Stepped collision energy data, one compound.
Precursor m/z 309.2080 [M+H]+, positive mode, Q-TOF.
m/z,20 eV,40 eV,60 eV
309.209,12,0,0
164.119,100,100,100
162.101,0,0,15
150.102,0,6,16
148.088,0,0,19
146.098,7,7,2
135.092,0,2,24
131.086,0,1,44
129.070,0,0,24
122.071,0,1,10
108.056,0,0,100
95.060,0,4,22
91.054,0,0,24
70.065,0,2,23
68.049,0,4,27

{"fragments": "164.119 C9H14N3+, 150.102 C8H12N3+, 148.088 C8H10N3+, 131.086 C10H11+, 129.070 C10H9+, 122.071 C6H8N3+, 108.056 C5H6N3+, 95.060 C5H7N2+", "formula": "C19H24N4", "smiles": "c1ccc2c(c1)CCCC2NCc1cnc(N2CCCC2)nc1", "name": "N-{[2-(pyrrolidin-1-yl)pyrimidin-5-yl]methyl}-1,2,3,4-tetrahydronaphthalen-1-amine"}
